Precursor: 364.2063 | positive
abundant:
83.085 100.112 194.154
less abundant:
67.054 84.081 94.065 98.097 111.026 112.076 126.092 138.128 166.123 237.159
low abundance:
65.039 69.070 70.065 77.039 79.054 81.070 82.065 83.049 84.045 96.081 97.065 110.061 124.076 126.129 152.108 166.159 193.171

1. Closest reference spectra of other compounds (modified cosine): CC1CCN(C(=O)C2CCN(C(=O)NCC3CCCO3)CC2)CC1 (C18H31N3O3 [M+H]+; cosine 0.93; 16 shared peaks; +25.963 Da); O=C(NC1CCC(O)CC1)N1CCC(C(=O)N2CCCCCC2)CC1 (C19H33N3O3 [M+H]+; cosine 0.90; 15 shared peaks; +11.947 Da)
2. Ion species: [M+H]+
3. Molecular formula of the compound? C19H29N3O2S
4. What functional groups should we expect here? amide, urea, piperidine, thiophene
5. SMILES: CC1CCCN(C(=O)C2CCN(C(=O)NCCc3cccs3)CC2)C1
6. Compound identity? 4-(3-methylpiperidine-1-carbonyl)-N-[2-(thiophen-2-yl)ethyl]piperidine-1-carboxamide
7. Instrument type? Bruker timsTOF Pro 2
8. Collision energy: 60 eV
9. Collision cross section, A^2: 185.6
